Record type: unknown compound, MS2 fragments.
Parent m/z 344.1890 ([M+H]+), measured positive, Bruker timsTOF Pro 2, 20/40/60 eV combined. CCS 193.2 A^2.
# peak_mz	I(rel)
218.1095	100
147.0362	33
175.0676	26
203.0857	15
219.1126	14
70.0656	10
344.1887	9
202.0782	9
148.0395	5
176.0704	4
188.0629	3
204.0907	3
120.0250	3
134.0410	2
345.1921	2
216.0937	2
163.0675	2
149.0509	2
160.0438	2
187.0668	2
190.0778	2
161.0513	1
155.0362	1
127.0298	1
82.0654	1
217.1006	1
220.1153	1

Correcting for [M+H]+, the parent compound comes out at 344.1890 - 1.0073 = 343.1817 Da.
Even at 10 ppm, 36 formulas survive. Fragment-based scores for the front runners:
C12H30ClN5O2S +2.5 ppm, 59%
C18H22FN5O +2.6 ppm, 87%
C11H30N5O3PS +3.0 ppm, 65%
C10H26FN7O3S +4.5 ppm, 61%
C13H25N7O2S +7.8 ppm, 80%
Top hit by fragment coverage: C18H22FN5O [+2.6 ppm, RDBE 10]
Interpretation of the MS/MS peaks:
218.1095 C12H13FN3+, loss of C6H10N2O
202.0782 C11H9FN3+, loss of C7H14N2O
175.0676 C10H8FN2+, loss of C8H15N3O
147.0362 C8H4FN2+, loss of C10H19N3O
70.0656 C4H8N+, loss of C14H15FN4O
Parts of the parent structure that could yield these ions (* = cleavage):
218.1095 *CN1CCN(c2ccc(C#N)cc2F)CC1
202.0782 *N1CCN(c2ccc(C#N)cc2F)CC1
This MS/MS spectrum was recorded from C1CN(c2ccc(C#N)cc2F)CCN1Cc1noc(CC(C)C)n1, which has the formula C18H22FN5O.
